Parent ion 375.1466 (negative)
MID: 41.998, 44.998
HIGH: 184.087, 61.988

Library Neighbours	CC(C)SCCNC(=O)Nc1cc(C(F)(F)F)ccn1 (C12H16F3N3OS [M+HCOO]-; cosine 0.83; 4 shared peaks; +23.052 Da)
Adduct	[M-H]-
Candidate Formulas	C21H20N4O3 (+0.9 ppm), C18H29FO3S2 (-0.9 ppm), C19H22F2N4S (+1.5 ppm), C18H21FN4O4 (-2.1 ppm), C16H21ClN8O (+3.2 ppm); 51 CHNOPSFCl formulas within 5 ppm
Formula	C21H20N4O3
Fragments	44.998 CHO2-; 41.998 CNO-
Diagnostic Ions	41.998 = cyanate
Smiles	O=C(c1ccc2c(c1)OCO2)N1CCN(c2cc(-c3ccccc3)[nH]n2)CC1
Instrument	Orbitrap ID-X
Collision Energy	NCE 60%
